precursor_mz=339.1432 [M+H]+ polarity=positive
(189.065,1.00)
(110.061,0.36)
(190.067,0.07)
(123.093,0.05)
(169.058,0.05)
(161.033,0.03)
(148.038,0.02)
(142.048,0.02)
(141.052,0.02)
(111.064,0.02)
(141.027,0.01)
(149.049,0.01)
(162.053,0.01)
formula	C16H17F3N4O
groups	amide; pyridine; pyrazole; trifluoromethyl
smiles	Cc1cc(N(C)C(=O)Cn2nc(C(F)(F)F)c3c2CCC3)ccn1
name	N-methyl-N-(2-methylpyridin-4-yl)-2-[3-(trifluoromethyl)-1H,4H,5H,6H-cyclopenta[c]pyrazol-1-yl]acetamide
instrument	Bruker timsTOF Pro 2
collision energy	40 eV
ccs	173.4
